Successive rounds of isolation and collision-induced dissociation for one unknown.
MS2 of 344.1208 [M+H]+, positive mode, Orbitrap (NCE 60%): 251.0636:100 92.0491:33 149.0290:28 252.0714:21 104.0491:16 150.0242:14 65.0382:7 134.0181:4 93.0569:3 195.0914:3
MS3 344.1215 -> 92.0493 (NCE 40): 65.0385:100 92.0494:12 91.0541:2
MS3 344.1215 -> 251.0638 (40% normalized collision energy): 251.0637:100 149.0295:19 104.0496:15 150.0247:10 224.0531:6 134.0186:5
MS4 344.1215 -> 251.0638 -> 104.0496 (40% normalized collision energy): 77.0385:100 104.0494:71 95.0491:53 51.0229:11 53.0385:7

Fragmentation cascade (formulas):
C21H18N3S+ -(C15H12N2S)-> C6H6N+
C21H18N3S+ -(C6H7N)-> C15H11N2S+
What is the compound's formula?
C21H17N3S
Suggested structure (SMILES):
c1ccc(N=c2scc(-c3ccccc3)n2Cc2cccnc2)cc1
